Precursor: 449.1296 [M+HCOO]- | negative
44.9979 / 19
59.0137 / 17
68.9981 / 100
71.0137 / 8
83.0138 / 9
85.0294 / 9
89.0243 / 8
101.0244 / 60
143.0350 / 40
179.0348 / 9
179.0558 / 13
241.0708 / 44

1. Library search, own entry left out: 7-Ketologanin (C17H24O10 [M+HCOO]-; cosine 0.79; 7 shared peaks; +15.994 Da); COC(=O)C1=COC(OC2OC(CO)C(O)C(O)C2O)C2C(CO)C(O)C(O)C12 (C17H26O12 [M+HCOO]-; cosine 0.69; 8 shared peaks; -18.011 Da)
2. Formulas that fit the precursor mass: C15H26F2O8S (-0.6 ppm), C17H24O11 (-1.1 ppm), C15H24ClF3N2O5 (-2.9 ppm), C12H27ClFN6O2PS (-3.1 ppm), C16H23Cl2FN6O (+4.8 ppm); 84 CHNOPSFCl formulas within 5 ppm
3. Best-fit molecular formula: C17H24O11
4. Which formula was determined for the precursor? C18H25O13-
5. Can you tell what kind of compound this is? Prenol lipids / Terpene glycosides
6. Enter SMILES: COC(=O)C1=COC(OC2OC(CO)C(O)C(O)C2O)C2C(CO)=CCC12O
7. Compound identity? Theviridoside
8. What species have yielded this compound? Thevetia peruviana, Recordia reitzii and others
9. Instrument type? Orbitrap ID-X, MSn scans merged into one pseudo-MS2
10. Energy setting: NCE 15/20/40/60 merged
